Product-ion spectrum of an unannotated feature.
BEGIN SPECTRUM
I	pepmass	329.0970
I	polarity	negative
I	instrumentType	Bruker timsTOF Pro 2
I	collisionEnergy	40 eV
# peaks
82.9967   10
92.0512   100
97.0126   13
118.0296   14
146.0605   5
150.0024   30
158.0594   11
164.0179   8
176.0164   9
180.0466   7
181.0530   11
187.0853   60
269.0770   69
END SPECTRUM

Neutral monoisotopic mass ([M-H]-): 329.0970 + 1.0073 = 330.1043 Da
Candidate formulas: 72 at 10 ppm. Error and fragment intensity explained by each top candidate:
C17H18N2O3S +1.4 ppm, 100%
C14H19FN2O4S -2.1 ppm, 100%
C12H19ClN6OS +4.0 ppm, 98%
C11H19N6O2PS +4.5 ppm, 100%
Candidate C17H18N2O3S preferred (+1.4 ppm, RDBE 10); candidates such as C14H19FN2O4S achieve the same coverage only with more heteroatom kinds.
Formulas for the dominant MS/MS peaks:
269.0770 C15H13N2OS-, loss of C2H4O2
176.0164 C9H6NOS-, loss of C8H11NO2
164.0179 C8H6NOS-, loss of C9H11NO2
158.0594 C10H8NO-, loss of C7H9NO2S
150.0024 C7H4NOS-, loss of C10H13NO2
118.0296 C7H4NO-, loss of C10H13NO2S
97.0126 C5H5S-, loss of C12H12N2O3
92.0512 C6H6N-, loss of C11H11NO3S
82.9967 C4H3S-, loss of C13H14N2O3
Bond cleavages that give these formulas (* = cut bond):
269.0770 *c1sccc1CN(*)C1CCN(c2ccccc2)C1=O
158.0594 *C1CCN(c2ccccc2)C1=O
150.0024 *C(=O)c1sccc1CN(*)C
118.0296 *C(=O)N(*)c1ccccc1
Compound: CN(Cc1ccsc1C(=O)O)C1CCN(c2ccccc2)C1=O; Formula: C17H18N2O3S
Alternative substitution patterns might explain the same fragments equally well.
